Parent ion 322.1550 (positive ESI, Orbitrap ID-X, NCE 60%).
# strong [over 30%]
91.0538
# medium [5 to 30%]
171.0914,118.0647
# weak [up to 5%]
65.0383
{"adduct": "[M+H]+", "formula": "C19H19N3O2", "groups": "carbamate, benzene ring, imidazole", "smiles": "CC(NC(=O)OCc1ccccc1)c1ncc(-c2ccccc2)[nH]1"}
